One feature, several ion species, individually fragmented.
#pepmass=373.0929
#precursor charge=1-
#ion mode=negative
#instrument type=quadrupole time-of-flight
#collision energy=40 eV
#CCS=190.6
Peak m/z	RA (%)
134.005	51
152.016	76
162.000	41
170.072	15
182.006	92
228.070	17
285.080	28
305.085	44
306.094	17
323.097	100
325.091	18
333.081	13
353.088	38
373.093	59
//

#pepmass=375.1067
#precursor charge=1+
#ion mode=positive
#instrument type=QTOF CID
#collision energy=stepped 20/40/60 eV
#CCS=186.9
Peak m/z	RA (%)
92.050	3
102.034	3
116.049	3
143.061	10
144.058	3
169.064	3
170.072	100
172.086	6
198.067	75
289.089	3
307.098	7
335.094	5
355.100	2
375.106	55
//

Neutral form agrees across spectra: 374.1002 from 373.0929 as [M-H]-, 374.0994 from 375.1067 as [M+H]+.
FORMULA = C18H13F3N4O2
FRAGMENTS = from the [M-H]- precursor, 323.097 C17H12FN4O2-, 182.006 C8H2F2NO2-, 162.000 C8HFNO2-, 152.016 C7H3FNO2-, 134.005 C7HFNO-
SMILES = O=C(Nc1cc(F)cc(OC(F)F)c1)c1cccc(Nc2ncccn2)c1
